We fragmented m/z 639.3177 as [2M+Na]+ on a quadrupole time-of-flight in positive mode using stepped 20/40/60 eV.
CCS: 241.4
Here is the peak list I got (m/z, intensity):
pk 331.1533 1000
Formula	C18H20N4O
Fragments	331.1533 C18H20N4NaO+
